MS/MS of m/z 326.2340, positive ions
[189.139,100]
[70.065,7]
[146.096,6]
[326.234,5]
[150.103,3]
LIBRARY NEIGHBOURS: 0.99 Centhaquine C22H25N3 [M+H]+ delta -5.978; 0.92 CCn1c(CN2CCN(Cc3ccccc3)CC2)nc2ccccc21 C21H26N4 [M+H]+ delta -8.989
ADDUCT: [M+H]+
FORMULA: C19H27N5
GROUPS: tertiary amine, aniline nitrogen, benzene ring, piperazine
SMILES: Cc1ccccc1N1CCN(CCc2nnc3n2CCCC3)CC1
NAME: Dapiprazole
INSTRUMENT: Orbitrap ID-X
COLLISION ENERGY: NCE 30
